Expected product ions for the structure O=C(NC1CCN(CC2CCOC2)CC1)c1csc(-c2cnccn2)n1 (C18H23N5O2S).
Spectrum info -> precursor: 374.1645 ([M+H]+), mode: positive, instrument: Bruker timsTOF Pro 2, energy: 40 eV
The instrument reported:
98.0970, 999; 168.1393, 63;
189.0238, 93; 190.0086, 184;
245.0496, 43; 259.0658, 78;
273.0809, 83; 374.1656, 124
